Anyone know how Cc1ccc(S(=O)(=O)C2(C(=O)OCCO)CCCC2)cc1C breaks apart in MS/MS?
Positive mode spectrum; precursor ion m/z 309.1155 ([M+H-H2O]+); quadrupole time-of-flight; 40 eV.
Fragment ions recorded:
**30-100%** 112.053 [C6H8O2+], 139.076 [C8H11O2+], 140.084 [C8H12O2+]
**5-30%** 95.050 [C6H7O+]
**0-5%** 68.026 [C4H4O+], 153.037 [C8H9OS+]
